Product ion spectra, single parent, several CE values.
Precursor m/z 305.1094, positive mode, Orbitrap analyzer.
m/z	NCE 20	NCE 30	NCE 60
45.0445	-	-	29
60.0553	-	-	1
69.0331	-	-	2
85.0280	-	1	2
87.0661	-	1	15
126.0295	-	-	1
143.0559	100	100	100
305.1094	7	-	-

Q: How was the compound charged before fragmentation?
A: [M+H]+
Q: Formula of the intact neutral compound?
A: C10H16N4O7
Q: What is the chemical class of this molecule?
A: Organic oxygen compounds / Organooxygen compounds
Q: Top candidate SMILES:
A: Nc1nc(=O)c(OC2OC(CO)C(O)C(O)C2O)c(N)[nH]1
Q: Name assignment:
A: Vicine
Q: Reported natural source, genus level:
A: Vicia
